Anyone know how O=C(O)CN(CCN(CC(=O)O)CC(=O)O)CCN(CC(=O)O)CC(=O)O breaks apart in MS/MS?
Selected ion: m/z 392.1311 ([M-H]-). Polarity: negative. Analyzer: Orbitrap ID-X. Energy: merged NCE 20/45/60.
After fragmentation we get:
392.129 100
348.142 12
214.155 19
200.139 12
145.097 16
114.055 28
88.040 14
